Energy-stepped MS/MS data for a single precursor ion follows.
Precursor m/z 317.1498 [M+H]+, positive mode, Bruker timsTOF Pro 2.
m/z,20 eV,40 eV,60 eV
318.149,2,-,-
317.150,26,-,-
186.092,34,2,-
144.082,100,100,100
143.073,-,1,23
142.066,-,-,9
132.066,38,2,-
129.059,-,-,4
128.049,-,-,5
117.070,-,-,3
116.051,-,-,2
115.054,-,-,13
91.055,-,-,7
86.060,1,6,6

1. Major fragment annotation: 186.092 C12H12NO+; 144.082 C10H10N+; 143.073 C10H9N+; 132.066 C5H10NO3+; 115.054 C9H7+
2. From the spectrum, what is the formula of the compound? C17H20N2O4
3. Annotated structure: Cc1cccc2c(CCC(=O)N3CCOC(C(=O)O)C3)c[nH]c12
